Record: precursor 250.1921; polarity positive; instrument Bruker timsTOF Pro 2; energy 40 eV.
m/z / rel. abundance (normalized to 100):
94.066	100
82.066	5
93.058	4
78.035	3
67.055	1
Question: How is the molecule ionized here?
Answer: [M+H]+
Question: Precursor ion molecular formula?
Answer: C14H24N3O+
Question: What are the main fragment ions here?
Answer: 94.066 C6H8N+; 93.058 C6H7N+; 82.066 C5H8N+
Question: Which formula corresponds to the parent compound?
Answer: C14H23N3O
Question: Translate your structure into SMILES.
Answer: C1CCC(C)(NC(=O)NCc2ccn(C)c2)CC1
